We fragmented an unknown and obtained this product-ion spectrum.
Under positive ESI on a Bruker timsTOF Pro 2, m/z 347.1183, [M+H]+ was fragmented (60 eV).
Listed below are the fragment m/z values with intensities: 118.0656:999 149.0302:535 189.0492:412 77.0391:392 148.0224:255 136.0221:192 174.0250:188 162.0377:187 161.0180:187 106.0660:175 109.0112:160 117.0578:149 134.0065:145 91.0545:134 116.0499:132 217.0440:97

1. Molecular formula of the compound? C16H18N4O3S
2. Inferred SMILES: CN(c1ccccc1)c1nc(C(=O)N2CCOC(C(N)=O)C2)cs1
